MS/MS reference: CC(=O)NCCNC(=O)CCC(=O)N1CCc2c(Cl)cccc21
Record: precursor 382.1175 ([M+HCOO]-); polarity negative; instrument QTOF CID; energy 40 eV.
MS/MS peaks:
98.024 : 100
152.027 : 10
183.077 : 17
